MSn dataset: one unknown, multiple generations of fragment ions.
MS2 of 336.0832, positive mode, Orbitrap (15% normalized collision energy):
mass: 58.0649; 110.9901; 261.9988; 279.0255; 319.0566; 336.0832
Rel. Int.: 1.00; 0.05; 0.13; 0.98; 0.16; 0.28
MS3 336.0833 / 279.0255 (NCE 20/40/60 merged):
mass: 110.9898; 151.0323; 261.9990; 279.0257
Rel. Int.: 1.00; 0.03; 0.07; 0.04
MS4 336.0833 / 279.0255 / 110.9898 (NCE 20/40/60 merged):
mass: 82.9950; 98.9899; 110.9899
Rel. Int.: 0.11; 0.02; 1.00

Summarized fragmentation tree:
C15H18N3O2S2+, minus C3H7N gives C12H11N2O2S2+, minus C7H8N2OS gives C5H3OS+
1. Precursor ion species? [M+H]+
2. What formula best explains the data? C15H17N3O2S2
3. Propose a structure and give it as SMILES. CCN1CCc2c(sc(NC(=O)c3cccs3)c2C(N)=O)C1
